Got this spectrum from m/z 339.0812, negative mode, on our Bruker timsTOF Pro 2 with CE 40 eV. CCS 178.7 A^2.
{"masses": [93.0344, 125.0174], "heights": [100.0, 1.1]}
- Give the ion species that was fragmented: [M-H]-
- Formulas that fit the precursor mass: C18H16N2O3S (+0.9 ppm), C12H22Cl2N4OS (-1.9 ppm), C9H15F2N6O4P (+7.1 ppm), C17H19Cl2FN2 (-7.2 ppm); 96 CHNOPSFCl formulas within 10 ppm
- Which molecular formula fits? C18H16N2O3S
- Label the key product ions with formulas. 93.0344 C6H5O-
- Give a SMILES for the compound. O=C(Nc1nccs1)c1ccccc1OCCOc1ccccc1
- Proposed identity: 2-(2-phenoxyethoxy)-N-(1,3-thiazol-2-yl)benzamide
